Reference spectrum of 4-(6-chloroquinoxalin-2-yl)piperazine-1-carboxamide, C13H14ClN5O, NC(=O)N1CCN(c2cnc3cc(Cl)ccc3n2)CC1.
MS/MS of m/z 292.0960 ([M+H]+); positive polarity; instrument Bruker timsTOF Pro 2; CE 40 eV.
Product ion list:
strong (>30%): 206.049 179.037 | medium (5-30%): 163.006 232.064 233.060 275.069 144.068 | weak (<5%): 70.065 204.032
